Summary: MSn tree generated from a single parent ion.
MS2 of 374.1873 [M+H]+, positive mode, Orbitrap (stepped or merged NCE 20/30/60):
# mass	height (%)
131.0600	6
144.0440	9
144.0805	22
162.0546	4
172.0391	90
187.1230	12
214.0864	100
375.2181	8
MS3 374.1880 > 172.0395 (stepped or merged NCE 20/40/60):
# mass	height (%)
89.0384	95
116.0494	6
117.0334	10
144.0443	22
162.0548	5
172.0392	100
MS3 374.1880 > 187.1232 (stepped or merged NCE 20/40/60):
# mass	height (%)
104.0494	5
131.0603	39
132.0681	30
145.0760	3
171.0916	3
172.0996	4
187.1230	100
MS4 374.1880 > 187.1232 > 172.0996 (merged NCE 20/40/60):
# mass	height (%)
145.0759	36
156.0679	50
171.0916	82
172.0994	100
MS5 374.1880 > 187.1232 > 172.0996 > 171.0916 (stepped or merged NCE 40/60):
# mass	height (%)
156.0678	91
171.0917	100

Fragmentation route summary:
C23H24N3O2+ -(C13H18N2)-> C10H6NO2+
C23H24N3O2+ -(C11H9NO2)-> C12H15N2+ -(CH3)-> C11H12N2+ -(H)-> C11H11N2+
Anyone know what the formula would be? C23H23N3O2
Predicted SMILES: CC(C)n1cc(C(=O)NCCc2c[nH]c3ccccc23)c2ccccc2c1=O
